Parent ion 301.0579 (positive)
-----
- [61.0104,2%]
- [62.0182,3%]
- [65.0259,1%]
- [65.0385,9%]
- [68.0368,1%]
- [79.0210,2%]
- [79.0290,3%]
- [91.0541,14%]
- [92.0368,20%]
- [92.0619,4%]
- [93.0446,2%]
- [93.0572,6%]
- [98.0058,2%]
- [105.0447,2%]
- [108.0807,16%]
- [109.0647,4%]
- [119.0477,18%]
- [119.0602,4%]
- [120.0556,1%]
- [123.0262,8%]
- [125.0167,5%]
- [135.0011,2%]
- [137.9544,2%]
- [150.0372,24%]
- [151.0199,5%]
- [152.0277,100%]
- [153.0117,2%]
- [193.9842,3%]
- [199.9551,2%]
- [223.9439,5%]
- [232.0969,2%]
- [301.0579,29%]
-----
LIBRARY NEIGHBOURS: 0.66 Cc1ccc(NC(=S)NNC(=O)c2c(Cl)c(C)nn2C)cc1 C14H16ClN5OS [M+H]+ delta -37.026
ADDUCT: [M+H]+
CANDIDATE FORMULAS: C14H12N4S2 (+1.0 ppm), C10H17FO5S2 (+1.6 ppm), C8H9ClF4N6 (-2.4 ppm), C11H5FN8O2 (-4.4 ppm); 29 CHNOPSFCl formulas within 5 ppm
FORMULA: C14H12N4S2
RDBE: 11
SMILES: Cc1ccc(NC(=S)Nc2ccc3nsnc3c2)cc1
INSTRUMENT: Orbitrap ID-X, MSn scans merged into one pseudo-MS2
COLLISION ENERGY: merged NCE 20/30/40/60
